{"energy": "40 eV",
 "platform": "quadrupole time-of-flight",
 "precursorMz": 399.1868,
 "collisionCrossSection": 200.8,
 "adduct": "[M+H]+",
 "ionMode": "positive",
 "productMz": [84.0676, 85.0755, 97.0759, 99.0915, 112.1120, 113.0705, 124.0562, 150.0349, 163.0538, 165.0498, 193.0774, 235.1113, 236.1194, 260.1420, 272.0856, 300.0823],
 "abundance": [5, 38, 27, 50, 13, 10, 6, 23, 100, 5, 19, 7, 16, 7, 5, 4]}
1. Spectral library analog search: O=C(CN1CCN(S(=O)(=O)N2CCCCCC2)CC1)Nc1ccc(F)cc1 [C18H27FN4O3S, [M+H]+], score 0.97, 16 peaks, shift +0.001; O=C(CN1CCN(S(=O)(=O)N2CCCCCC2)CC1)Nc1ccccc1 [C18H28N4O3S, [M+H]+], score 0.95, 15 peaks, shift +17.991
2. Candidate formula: C18H27FN4O3S
3. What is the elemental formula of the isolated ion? C18H28FN4O3S+
4. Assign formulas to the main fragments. 163.0538 C5H11N2O2S+, 150.0349 C8H5FNO+, 99.0915 C5H11N2+, 97.0759 C5H9N2+, 85.0755 C4H9N2+
5. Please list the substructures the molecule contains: amide, tertiary amine, sulfonamide, benzene ring, piperazine, aryl fluoride
6. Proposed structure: O=C(CN1CCN(S(=O)(=O)N2CCCCCC2)CC1)Nc1cccc(F)c1
